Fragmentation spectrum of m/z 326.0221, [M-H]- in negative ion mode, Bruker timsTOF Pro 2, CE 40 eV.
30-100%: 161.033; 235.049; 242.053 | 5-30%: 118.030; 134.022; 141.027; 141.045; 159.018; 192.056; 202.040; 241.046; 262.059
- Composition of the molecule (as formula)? C13H8F3N3O2S
- Molecular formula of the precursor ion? C13H7F3N3O2S-
- Exercise: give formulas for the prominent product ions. 161.033 C6H4F3N2-; 159.018 C6H2F3N2-; 141.027 C6H3F2N2-
- Precursor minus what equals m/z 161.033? C7H3NO2S
- In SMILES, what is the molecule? N#Cc1cccc(S(=O)(=O)Nc2cc(C(F)(F)F)ccn2)c1
